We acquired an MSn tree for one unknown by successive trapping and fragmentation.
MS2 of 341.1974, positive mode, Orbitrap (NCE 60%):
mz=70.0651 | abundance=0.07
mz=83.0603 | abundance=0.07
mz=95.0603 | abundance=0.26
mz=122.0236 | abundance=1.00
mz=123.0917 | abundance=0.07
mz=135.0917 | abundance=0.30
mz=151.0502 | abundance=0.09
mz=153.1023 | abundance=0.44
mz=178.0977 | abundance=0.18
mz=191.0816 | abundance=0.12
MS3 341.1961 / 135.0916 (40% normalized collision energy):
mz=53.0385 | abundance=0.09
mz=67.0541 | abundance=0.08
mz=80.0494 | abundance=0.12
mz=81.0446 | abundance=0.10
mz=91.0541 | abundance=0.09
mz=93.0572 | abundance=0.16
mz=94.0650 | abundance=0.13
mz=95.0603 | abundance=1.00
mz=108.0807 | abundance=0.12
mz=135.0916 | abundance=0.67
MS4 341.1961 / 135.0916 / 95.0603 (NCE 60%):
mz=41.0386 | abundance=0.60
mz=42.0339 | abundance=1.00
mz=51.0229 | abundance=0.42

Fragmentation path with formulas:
C19H25N4O2+, minus C11H14N2O2 gives C8H11N2+, minus C3H4 gives C5H7N2+
Question: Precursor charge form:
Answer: [M+H]+
Question: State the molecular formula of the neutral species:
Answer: C19H24N4O2
Question: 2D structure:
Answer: c1cc(C(=O)N2CC(Cn3cc(C)cn3)C2)cnc1OC1CCCC1
Question: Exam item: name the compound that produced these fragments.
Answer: 2-(cyclopentyloxy)-5-{3-[(4-methyl-1H-pyrazol-1-yl)methyl]azetidine-1-carbonyl}pyridine
